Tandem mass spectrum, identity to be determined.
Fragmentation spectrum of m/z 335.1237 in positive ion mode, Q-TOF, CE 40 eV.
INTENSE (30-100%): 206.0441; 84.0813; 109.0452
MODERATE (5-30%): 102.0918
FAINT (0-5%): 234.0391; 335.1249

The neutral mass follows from [M+H]+ as 335.1237 - 1.0073 = 334.1164 Da.
Formula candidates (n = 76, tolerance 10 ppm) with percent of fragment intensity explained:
C16H18N2O6 -0.2 ppm, 84%
C14H20F2N2O3S +0.5 ppm, 100%
C14H18ClF3N4 -2.4 ppm, 98%
C17H19FN2O2S +3.9 ppm, 100%
C9H16ClFN10O -5.1 ppm, 100%
Fragment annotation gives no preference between C17H19FN2O2S and C14H20F2N2O3S; C17H19FN2O2S is the formula (+3.9 ppm, RDBE 9).
Proposed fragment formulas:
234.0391 C12H9FNOS+, loss of C5H11NO
206.0441 C11H9FNS+, loss of C6H11NO2
109.0452 C7H6F+, loss of C10H14N2O2S; fluorobenzyl
102.0918 C5H12NO+, loss of C12H8FNOS
84.0813 C5H10N+, loss of C12H10FNO2S; tetrahydropyridinium (piperidine type)
Pieces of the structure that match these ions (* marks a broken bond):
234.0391 *C(=O)Cc1csc(Cc2ccc(F)cc2)n1
206.0441 *Cc1csc(Cc2ccc(F)cc2)n1
109.0452 *Cc1ccc(F)cc1
102.0918 *N1CCCC(O)C1
The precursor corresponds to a C17H19FN2O2S species with structure O=C(Cc1csc(Cc2ccc(F)cc2)n1)N1CCCC(O)C1.
